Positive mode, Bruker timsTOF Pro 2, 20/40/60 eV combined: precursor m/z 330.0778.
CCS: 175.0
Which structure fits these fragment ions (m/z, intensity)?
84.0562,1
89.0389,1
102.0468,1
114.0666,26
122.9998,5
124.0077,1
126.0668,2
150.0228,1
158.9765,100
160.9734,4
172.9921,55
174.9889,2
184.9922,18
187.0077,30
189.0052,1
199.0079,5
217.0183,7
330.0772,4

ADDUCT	[M+H]+
FORMULA	C14H17Cl2N3O2
SMILES	C(NC(CCOC)c1ccc(Cl)c(Cl)c1)c1noc(C)n1
